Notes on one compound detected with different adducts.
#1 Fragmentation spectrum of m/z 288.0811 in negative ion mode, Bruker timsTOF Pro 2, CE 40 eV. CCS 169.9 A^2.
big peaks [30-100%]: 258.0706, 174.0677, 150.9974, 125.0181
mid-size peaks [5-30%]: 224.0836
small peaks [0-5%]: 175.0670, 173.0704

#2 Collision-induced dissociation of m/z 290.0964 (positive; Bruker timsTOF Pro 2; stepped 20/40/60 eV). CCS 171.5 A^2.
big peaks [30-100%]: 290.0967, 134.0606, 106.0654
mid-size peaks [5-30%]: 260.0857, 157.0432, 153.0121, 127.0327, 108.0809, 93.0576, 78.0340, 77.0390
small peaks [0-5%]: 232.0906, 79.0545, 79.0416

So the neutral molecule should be 289.0884 from 288.0811 as [M-H]-; 289.0891 from 290.0964 as [M+H]+.
{"formula": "C14H15N3O2S", "fragments": "from the [M+H]+ precursor, 260.0857 C13H14N3OS+, 134.0606 C8H8NO+, 127.0327 C5H7N2S+, 108.0809 C7H10N+, 106.0654 C7H8N+", "smiles": "CCc1cnccc1C(=O)Nc1nc2c(s1)COCC2"}
